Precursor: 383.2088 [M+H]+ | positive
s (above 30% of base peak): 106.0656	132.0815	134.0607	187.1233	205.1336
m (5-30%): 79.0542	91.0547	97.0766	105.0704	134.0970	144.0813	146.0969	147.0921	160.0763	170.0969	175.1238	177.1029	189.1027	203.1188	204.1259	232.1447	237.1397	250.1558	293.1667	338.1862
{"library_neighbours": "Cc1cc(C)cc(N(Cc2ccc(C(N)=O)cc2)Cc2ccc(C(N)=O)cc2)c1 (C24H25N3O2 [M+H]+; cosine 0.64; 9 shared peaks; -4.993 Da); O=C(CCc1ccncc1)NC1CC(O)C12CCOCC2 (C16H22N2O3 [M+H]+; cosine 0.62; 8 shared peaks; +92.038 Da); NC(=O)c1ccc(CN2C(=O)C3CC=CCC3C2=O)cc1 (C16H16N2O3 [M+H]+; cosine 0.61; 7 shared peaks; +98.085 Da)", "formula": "C21H26N4O3", "smiles": "NC(=O)C(c1ccccc1)N1CCN(C(C(N)=O)c2ccccc2)CC(O)C1", "name": "2-{4-[carbamoyl(phenyl)methyl]-6-hydroxy-1,4-diazepan-1-yl}-2-phenylacetamide", "instrument": "Bruker timsTOF Pro 2", "collision_energy": "40 eV", "ccs": "187.4"}
